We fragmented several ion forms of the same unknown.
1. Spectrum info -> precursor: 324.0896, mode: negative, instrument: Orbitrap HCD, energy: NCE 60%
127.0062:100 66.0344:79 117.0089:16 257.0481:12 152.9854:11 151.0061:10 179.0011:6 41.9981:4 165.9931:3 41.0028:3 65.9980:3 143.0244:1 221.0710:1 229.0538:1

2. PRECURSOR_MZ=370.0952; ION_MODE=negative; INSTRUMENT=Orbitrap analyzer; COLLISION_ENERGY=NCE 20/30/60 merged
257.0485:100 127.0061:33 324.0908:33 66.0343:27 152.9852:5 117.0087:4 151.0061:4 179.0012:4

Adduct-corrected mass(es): 325.0969 from 324.0896 as [M-H]-, 325.0970 from 370.0952 as [M+HCOO]-.
Q: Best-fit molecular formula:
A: C18H16ClN3O
Q: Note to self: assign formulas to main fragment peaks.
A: from the [M-H]- precursor, 257.0481 C14H10ClN2O-, 152.9854 C6H2ClN2O-, 127.0062 C5H4ClN2-, 117.0089 C6HN2O-, 66.0344 C4H4N-
Q: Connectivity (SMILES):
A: O=C(Nc1ccc(Cl)nc1)C(Cc1ccccc1)n1cccc1
